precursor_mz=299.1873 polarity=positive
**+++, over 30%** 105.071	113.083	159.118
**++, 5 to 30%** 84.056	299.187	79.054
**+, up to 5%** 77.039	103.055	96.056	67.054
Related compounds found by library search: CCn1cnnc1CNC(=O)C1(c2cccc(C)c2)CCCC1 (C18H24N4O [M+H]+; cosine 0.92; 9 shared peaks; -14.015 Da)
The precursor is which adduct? [M+H]+
neutral_monoisotopic_mass: 298.1794
Molecular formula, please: C17H22N4O
Major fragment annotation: 159.118 C12H15+, 113.083 C4H9N4+, 105.071 C8H9+
Inferred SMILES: Cc1cccc(C2(C(=O)NCc3nncn3C)CCCC2)c1
Instrument: Bruker timsTOF Pro 2
Which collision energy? stepped 20/40/60 eV
CCS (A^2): 174.2
